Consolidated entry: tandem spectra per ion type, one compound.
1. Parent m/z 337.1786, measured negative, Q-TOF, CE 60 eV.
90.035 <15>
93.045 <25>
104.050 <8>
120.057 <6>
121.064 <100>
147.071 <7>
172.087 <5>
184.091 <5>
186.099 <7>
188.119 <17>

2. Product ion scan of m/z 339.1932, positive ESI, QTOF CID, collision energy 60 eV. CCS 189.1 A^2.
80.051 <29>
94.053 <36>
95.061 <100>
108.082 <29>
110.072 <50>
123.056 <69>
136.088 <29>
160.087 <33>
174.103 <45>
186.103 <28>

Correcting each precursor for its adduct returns 338.1859 from 337.1786 as [M-H]-, 338.1859 from 339.1932 as [M+H]+.
{"formula": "C18H22N6O", "fragments": "from the [M+H]+ precursor, 174.103 C10H12N3+; 123.056 C6H7N2O+; 110.072 C5H8N3+; 95.061 C5H7N2+; 94.053 C5H6N2+", "smiles": "Cc1cc(C(=O)N2CC(c3nc(C4CC4)n[nH]3)C(C3CC3)C2)cnn1"}
